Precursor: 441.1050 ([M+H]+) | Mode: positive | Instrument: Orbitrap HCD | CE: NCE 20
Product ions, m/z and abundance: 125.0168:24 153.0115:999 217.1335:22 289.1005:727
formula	C21H20N4O3S2
smiles	COc1cccc(C2CC(c3cccs3)=NN2C(=O)CSc2ncccn2)c1OC
